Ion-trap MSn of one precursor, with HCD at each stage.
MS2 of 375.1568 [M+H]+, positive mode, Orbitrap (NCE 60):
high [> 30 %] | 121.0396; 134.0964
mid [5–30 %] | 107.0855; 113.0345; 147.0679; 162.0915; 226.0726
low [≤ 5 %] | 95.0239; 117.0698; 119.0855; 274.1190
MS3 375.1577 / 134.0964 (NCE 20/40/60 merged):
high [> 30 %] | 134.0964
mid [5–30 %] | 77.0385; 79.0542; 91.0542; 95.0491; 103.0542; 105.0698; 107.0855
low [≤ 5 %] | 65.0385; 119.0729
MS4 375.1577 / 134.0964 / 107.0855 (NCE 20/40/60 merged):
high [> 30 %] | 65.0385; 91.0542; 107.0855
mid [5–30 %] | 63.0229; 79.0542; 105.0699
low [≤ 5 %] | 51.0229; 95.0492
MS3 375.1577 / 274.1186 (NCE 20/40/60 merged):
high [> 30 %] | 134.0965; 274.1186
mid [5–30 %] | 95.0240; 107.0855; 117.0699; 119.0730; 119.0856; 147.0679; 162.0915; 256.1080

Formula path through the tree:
C20H19N6O2+, minus C11H7N5O2 gives C9H12N+, minus CHN gives C8H11+
1. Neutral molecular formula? C20H18N6O2
2. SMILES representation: Cc1ccc(C)c(NC(=O)Cn2cnc(-c3noc(-c4ccncc4)n3)c2)c1
